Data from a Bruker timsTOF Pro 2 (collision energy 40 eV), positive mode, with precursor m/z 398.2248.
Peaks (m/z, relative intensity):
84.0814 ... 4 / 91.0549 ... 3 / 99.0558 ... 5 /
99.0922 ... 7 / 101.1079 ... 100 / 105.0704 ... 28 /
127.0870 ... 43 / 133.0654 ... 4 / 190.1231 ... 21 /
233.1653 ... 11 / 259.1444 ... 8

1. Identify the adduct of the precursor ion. [M+H]+
2. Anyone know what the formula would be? C23H28FN3O2
3. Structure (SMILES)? O=C(CCc1ccccc1)N1CCCN(C(=O)NCCc2ccc(F)cc2)CC1
